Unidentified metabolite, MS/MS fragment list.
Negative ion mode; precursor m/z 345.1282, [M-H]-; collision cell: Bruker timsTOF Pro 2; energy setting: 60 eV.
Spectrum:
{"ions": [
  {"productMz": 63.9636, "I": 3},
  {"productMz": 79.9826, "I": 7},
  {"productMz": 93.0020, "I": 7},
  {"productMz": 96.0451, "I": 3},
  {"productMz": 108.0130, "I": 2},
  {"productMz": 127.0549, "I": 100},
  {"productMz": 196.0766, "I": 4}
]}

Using [M-H]-, the arithmetic 345.1282 + 1.0073 gives 346.1355 Da for M.
Accurate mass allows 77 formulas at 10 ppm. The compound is C18H22N2O3S (+1.0 ppm, 9 rings plus double bonds).
The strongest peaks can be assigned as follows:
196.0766 C13H10NO-, loss of C5H11NO2S
93.0020 C2H5O2S-, loss of C16H16N2O
79.9826 H2NO2S-, loss of C18H19NO
Candidate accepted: CCS(=O)(=O)N1CCC(NC(=O)c2cccc3ccccc23)CC1, C18H22N2O3S.
